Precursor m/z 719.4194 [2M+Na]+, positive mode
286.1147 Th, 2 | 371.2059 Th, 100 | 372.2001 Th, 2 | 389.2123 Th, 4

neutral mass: 348.2161
formula: C18H28N4O3
instrument: Bruker timsTOF Pro 2
collision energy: 40 eV
ccs: 286.9
